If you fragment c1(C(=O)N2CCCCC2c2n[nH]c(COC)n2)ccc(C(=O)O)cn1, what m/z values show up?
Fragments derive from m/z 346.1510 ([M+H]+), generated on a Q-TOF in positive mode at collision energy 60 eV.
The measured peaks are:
idx,m/z,Height,Annotation
1,122.0245,100.0,C6H4NO2+
2,140.0347,9.3,
3,78.0347,7.7,C5H4N+
4,94.0294,5.4,C5H4NO+
5,148.0878,4.6,C8H10N3+
6,77.0397,3.5,
7,150.0190,3.5,C7H4NO3+
8,80.0513,3.3,C5H6N+
9,84.0816,3.0,C5H10N+
10,92.0504,2.9,C6H6N+
11,217.0973,2.4,C12H13N2O2+
12,133.0640,2.4,
13,107.0610,2.2,C6H7N2+
14,94.0661,2.1,C6H8N+
Collision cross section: 182.6
